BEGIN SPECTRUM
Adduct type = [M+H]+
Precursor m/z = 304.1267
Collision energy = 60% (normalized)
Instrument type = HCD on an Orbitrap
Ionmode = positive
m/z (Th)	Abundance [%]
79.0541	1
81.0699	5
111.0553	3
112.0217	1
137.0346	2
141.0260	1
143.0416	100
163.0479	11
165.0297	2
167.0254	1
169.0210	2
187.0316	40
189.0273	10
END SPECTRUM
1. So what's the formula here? C13H16F3N3O2
2. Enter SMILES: O=C(Nc1ccc(C(F)(F)F)nc1)NC1(CO)CCCC1
3. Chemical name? 3-[1-(hydroxymethyl)cyclopentyl]-1-[6-(trifluoromethyl)pyridin-3-yl]urea
